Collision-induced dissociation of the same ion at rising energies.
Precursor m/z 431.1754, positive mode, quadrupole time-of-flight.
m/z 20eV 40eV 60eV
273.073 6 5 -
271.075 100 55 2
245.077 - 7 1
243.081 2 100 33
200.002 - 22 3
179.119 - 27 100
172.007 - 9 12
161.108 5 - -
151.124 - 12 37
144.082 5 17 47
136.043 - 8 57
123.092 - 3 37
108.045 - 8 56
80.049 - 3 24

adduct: [M+H]+
formula: C21H26N4O4S
smiles: CCN(CC)S(=O)(=O)c1ccc(=O)n(CC(=O)NCCc2c[nH]c3ccccc23)c1
name: 2-[5-(diethylsulfamoyl)-2-oxo-1,2-dihydropyridin-1-yl]-N-[2-(1H-indol-3-yl)ethyl]acetamide
